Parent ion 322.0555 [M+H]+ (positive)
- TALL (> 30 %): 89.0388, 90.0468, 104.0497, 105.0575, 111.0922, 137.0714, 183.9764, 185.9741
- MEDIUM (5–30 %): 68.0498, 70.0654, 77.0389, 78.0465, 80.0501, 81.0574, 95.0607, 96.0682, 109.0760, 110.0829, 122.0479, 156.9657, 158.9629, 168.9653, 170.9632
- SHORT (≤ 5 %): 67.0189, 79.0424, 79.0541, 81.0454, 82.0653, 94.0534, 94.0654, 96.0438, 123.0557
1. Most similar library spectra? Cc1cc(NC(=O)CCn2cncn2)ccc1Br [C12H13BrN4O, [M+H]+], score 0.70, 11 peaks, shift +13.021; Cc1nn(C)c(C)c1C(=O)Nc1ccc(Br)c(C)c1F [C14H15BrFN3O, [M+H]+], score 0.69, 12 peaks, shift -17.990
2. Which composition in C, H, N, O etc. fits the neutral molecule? C14H16BrN3O
3. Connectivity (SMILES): Cc1cc(NC(=O)c2c(C)nn(C)c2C)ccc1Br
4. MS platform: Bruker timsTOF Pro 2
5. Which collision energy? 60 eV
6. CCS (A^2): 172.1
